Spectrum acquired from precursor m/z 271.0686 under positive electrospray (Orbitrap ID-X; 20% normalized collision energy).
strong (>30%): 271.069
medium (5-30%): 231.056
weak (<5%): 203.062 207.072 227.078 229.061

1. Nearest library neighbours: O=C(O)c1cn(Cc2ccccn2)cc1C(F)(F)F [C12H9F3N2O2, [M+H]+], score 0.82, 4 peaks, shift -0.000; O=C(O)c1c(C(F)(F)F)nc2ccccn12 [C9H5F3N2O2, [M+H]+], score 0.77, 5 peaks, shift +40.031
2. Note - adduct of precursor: [M+H]+
3. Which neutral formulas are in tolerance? C12H9F3N2O2 (-1.1 ppm), C7H10ClF3N6 (+2.1 ppm), C13H13F2O2P (-3.0 ppm), C8H16FN2O3PS (+3.7 ppm); 17 CHNOPSFCl formulas within 5 ppm
4. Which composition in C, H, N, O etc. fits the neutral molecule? C12H9F3N2O2
5. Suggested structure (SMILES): Cc1nn(-c2cccc(F)c2)c(C(F)F)c1C(=O)O
